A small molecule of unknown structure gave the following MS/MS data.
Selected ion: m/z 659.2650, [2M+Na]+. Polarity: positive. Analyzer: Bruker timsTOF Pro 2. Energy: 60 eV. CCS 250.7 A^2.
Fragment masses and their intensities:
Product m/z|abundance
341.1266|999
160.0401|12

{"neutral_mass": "318.1368", "precursor_ion": "C40H36N4NaO4+", "formula": "C20H18N2O2", "smiles": "C1CC12CN(C(=O)c1cccc3oc(C)nc13)Cc1ccccc12"}
